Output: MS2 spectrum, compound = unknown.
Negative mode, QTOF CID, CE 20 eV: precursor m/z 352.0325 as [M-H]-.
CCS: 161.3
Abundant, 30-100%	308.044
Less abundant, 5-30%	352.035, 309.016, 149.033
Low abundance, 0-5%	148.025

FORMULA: C10H10F3N5O4S
GROUPS: carboxylic acid, sulfonamide, pyrazole, trifluoromethyl
SMILES: OC(=O)c1c(NS(=O)(=O)c2cnn(CC(F)(F)F)c2)cnn1C
